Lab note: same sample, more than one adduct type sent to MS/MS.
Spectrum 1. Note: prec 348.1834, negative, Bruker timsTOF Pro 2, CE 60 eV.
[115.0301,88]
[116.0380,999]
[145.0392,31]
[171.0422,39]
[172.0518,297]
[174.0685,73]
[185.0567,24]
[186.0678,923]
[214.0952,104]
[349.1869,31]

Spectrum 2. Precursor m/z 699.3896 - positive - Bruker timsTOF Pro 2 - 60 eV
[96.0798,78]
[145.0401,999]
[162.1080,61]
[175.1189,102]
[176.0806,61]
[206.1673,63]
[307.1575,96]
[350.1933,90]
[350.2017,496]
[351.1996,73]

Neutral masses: 349.1907 from 348.1834 as [M-H]-, 349.1912 from 699.3896 as [2M+H]+.
Formula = C20H23N5O
Fragments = from the [2M+H]+ precursor, 307.1575 C18H19N4O+; 176.0806 C9H10N3O+; 145.0401 C8H5N2O+; 96.0798 C6H10N+
Smiles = C1CN(C)C(c2cccnc2)C1CN(C)C(=O)c1ccc2[nH]cnc2c1
